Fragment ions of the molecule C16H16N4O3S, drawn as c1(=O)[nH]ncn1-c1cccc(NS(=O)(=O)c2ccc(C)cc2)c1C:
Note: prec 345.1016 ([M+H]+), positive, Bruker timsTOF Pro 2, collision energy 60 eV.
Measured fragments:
major (above 30% of base peak): 91.055 [C7H7+] 104.050 [C7H6N+] 106.066 [C7H8N+] 116.050 117.058 131.061 146.072 [C8H8N3+] 159.057 [C9H7N2O+] | moderate (5-30%): 77.039 [C6H5+] 89.039 [C7H5+] 119.062 132.045 133.077 147.056 147.080 173.083 [C9H9N4+]
CCS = 176.6
